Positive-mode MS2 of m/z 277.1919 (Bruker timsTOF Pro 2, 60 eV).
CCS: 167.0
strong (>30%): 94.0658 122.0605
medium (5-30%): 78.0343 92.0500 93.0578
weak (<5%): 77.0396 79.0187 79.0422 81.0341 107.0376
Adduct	[M+H]+
Formula	C16H24N2O2
Precursor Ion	C16H25N2O2+
Fragments	122.0605 C7H8NO+; 94.0658 C6H8N+; 93.0578 C6H7N+; 92.0500 C6H6N+; 81.0341 C5H5O+; 79.0187 C5H3O+; 78.0343 C5H4N+; 77.0396 C6H5+
Smiles	COc1ccc(CNC2C3CCCOC3C2(C)C)cn1
